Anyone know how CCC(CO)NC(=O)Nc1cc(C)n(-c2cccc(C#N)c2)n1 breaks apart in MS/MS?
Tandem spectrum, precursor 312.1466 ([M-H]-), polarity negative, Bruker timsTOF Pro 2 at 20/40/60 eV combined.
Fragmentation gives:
intense, 30-100%	197.0831 [C11H9N4-]	114.0553 [C5H8NO2-]
moderate, 5-30%	117.0452
faint, 0-5%	180.0565 [C11H6N3-]	166.0404 [C10H4N3-]	102.0350 [C7H4N-]
Ion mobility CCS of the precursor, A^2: 186.1
